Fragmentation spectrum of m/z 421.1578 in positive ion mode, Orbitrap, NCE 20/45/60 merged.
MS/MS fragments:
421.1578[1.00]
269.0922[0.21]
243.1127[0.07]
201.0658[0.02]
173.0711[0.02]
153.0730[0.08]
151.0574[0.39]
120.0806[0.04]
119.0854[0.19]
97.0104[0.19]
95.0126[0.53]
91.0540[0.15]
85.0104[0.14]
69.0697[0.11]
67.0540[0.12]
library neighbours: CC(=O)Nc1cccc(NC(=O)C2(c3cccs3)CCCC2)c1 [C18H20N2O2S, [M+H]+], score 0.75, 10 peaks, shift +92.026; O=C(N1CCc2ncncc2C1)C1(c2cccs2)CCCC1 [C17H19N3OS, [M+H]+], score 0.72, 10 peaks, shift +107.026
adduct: [M+H]+
formula: C24H24N2O3S
rdbe: 14
smiles: O=C(c1ccco1)N1CCc2ccc(NC(=O)C3(c4cccs4)CCCC3)cc2C1
